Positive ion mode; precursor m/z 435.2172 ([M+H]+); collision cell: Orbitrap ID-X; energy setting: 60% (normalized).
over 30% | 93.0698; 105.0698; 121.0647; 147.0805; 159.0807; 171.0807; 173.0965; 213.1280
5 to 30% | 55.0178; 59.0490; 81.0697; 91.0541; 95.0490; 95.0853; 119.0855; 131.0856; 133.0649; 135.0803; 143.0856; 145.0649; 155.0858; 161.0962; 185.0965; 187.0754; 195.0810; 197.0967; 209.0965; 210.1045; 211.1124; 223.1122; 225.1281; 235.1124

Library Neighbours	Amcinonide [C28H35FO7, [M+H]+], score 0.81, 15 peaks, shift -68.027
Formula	C24H31FO6
